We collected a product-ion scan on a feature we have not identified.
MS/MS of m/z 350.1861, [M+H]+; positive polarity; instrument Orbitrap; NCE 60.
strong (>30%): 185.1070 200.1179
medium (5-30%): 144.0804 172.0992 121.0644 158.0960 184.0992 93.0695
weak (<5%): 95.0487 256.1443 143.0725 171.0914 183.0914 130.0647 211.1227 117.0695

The [M+H]+ assignment implies a neutral mass of 350.1861 - 1.0073 = 349.1788 Da.
Formula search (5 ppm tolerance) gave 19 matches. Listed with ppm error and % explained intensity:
C21H23N3O2 -0.6 ppm, 100%
C16H24ClN7 +1.9 ppm, 94%
C14H23N9S -2.5 ppm, 92%
C14H20FN9O +3.8 ppm, 100%
C18H24FN3O3 -3.9 ppm, 100%
Candidate C21H23N3O2 preferred (-0.6 ppm, RDBE 12); candidates such as C14H20FN9O achieve the same coverage only with more heteroatom kinds.
Interpretation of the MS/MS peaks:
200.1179 C12H14N3+, loss of C9H10O2
185.1070 C12H13N2+, loss of C9H11NO2
172.0992 C11H12N2+, loss of C10H12NO2
144.0804 C10H10N+, loss of C11H14N2O2
121.0644 C8H9O+, loss of C13H15N3O
Hence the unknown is CC(Oc1ccccc1)C(=O)NCCc1ccc(-c2cnn(C)c2)cc1, corresponding to C21H23N3O2.
